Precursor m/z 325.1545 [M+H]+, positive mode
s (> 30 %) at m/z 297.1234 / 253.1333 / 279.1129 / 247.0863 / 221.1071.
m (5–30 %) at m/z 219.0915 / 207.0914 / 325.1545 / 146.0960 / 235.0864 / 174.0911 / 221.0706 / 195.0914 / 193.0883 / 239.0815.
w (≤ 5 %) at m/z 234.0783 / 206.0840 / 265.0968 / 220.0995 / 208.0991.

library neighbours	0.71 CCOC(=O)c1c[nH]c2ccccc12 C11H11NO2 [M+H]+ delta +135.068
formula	C19H20N2O3
fragments	297.1234 C17H17N2O3+, 279.1129 C17H15N2O2+, 253.1333 C16H17N2O+
neutral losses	C2H4 (ethylene) to 297.1234; C2H6O (ethanol) to 279.1129
smiles	CCOC(=O)c1cnc2c(ccc3ccccc32)c1NCCOC
name	ethyl 4-[(2-methoxyethyl)amino]benzo[h]quinoline-3-carboxylate
instrument	Orbitrap ID-X
collision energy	NCE 45%
